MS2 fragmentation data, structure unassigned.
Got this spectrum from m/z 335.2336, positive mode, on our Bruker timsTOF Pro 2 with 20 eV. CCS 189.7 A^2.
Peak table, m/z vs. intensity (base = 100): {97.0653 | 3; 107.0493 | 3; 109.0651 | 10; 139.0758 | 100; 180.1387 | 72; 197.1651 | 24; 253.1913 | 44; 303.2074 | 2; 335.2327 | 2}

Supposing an [M+H]+ ion, M works out to 335.2336 - 1.0073 = 334.2263 Da.
The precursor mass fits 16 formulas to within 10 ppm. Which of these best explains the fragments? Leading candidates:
C12H30N8OS 0.0 ppm, 43%
C19H30N2O3 +2.0 ppm, 100%
C13H31N6O2P +5.1 ppm, 98%
C12H27FN8O2 +6.7 ppm, 98%
Record: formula C19H30N2O3; mass accuracy +2.0 ppm; RDBE 6; chosen by fragment support.
Annotated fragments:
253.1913 C14H25N2O2+, loss of C5H6O
197.1651 C11H21N2O+, loss of C8H10O2
180.1387 C11H18NO+, loss of C8H13NO2
139.0758 C8H11O2+, loss of C11H20N2O
109.0651 C7H9O+, loss of C12H22N2O2
Observed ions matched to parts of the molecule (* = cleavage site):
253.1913 *C(COC)NC(=O)N1CCC(C2CCCC2)CC1
197.1651 *NC(=O)N1CCC(C2CCCC2)CC1
180.1387 *C(=O)N1CCC(C2CCCC2)CC1
139.0758 *C(COC)c1ccc(C)o1
Formula C19H30N2O3 - structure COCC(NC(=O)N1CCC(C2CCCC2)CC1)c1ccc(C)o1.
